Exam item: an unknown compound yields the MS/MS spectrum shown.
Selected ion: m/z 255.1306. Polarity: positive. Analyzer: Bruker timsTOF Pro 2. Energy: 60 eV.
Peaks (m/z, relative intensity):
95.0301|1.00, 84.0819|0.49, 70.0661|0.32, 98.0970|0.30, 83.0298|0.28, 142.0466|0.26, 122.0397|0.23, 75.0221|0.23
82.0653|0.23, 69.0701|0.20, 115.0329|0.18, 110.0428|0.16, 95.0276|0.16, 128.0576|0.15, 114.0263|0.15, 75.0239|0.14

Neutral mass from [M+H]+: 255.1306 - 1.0073 = 254.1233 Da.
15 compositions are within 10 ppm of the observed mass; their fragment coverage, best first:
C13H16F2N2O +1.0 ppm, 71%
C10H17F3N2O2 -3.5 ppm, 62%
C13H19FN2S -7.8 ppm, 40%
C16H15FN2 +5.5 ppm, 36%
C11H21F2O2P -5.5 ppm, 36%
The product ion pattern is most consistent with C13H16F2N2O (mass error +1.0 ppm, RDBE 6).
How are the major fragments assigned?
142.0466 C7H6F2N+, loss of C6H11NO
122.0397 C7H5FN+, loss of C6H12FNO
98.0970 C6H12N+, loss of C7H5F2NO
84.0819 C5H10N+, loss of C8H7F2NO
82.0653 C5H8N+, loss of C8H9F2NO
75.0221 C6H3+, loss of C7H14F2N2O
70.0661 C4H8N+, loss of C9H9F2NO; pyrrolinium (proline/pyrrolidine immonium)
Fragmentation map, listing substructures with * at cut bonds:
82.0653 *CC1CCN(*)C1
So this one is 1-[3-(aminomethyl)pyrrolidin-1-yl]-2-(2,3-difluorophenyl)ethan-1-one, C13H16F2N2O, with SMILES c1ccc(F)c(F)c1CC(=O)N1CCC(CN)C1.
